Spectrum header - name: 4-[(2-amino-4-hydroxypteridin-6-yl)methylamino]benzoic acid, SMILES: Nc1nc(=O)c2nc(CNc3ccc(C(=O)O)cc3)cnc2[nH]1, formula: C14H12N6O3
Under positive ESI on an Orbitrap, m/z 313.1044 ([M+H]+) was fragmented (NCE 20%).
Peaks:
strong (>30%): 176.0566 295.0937 313.1039
medium (5-30%): 120.0442 269.1143
